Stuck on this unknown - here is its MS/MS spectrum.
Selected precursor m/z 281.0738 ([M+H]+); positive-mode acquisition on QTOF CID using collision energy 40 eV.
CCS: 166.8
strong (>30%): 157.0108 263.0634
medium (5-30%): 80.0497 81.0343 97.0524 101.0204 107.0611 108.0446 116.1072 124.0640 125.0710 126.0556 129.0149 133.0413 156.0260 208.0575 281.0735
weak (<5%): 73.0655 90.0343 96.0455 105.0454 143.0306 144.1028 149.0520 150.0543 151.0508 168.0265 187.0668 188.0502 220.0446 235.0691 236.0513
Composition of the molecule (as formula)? C13H10F2N2O3. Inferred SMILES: Cc1cc(NC(=O)c2cc(F)c(O)c(F)c2)c[nH]c1=O.
